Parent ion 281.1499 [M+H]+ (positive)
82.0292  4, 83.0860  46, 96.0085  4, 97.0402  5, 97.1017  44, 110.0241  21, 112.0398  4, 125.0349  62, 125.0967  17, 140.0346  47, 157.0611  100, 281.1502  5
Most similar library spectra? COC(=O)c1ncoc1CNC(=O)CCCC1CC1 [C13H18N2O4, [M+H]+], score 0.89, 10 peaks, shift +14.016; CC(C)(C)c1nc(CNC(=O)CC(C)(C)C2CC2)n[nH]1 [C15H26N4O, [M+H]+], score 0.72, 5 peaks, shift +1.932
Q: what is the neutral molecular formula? C14H20N2O4
What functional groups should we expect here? ester; amide; methoxy
Best-matching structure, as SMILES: COC(=O)c1ncoc1CNC(=O)CC1(C)CCCC1
State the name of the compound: methyl 5-{[2-(1-methylcyclopentyl)acetamido]methyl}-1,3-oxazole-4-carboxylate
MS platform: Bruker timsTOF Pro 2
Energy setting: 20/40/60 eV combined
Collision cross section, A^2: 165.1
